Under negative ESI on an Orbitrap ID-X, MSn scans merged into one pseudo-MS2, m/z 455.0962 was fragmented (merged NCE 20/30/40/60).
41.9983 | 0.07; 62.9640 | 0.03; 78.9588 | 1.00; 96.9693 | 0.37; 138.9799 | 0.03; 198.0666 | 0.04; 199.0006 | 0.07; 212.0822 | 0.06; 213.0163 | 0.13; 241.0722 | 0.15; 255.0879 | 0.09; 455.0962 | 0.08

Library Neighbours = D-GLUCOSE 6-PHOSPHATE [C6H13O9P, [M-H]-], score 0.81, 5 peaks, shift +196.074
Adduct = [M-H]-
Formula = C17H21N4O9P
Fragments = 213.0163 C5H10O7P-, 199.0006 C4H8O7P-, 96.9693 H2O4P-, 78.9588 O3P-, 41.9983 CNO-
Diagnostic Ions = 96.9693 = dihydrogen phosphate; 78.9588 = metaphosphate; 41.9983 = cyanate
Np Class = Alkaloids > Pseudoalkaloids
Groups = alcohol, phosphate, benzene ring, pyrimidine
Smiles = c1c(C)c(C)cc2nc3c(=O)[nH]c(=O)nc-3n(CC(O)C(O)C(O)COP(=O)(O)O)c12
Name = flavin mononucleotide
Main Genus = Homo
